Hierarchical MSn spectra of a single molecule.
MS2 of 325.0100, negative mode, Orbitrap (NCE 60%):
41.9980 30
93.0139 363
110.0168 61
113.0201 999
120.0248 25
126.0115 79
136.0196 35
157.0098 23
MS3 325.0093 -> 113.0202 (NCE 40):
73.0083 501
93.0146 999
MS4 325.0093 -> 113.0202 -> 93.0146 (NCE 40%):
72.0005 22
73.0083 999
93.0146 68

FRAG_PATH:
C13H7F2N2O4S- -(C7H4N2O4S)-> C6H3F2- -(FH)-> C6H2F-
Question: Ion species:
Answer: [M-H]-
Question: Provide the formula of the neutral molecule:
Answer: C13H8F2N2O4S
Question: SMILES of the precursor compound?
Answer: O=S(=O)(Nc1cc(-c2ccoc2)no1)c1ccc(F)cc1F
Question: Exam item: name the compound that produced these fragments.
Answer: 2,4-DIFLUORO-N-[3-(FURAN-3-YL)-1,2-OXAZOL-5-YL]BENZENE-1-SULFONAMIDE
